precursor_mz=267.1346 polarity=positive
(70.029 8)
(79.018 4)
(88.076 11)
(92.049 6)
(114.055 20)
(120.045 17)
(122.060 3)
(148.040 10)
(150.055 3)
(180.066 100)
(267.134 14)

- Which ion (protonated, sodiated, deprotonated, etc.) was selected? [M+H]+
- Elemental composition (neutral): C13H18N2O4
- SMILES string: COC(=O)c1c(C)[nH]c(C(=O)N2CCOCC2)c1C
- MS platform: Bruker timsTOF Pro 2
- Collision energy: stepped 20/40/60 eV
- CCS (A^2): 162.0
